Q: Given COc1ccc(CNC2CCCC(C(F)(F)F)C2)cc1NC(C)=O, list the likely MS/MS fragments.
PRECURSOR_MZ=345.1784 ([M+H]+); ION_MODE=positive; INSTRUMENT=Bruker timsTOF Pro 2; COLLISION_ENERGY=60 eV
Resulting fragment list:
strong (>30%): 121.053 136.076 146.061
medium (5-30%): 77.039 93.058 94.042 105.034 178.087
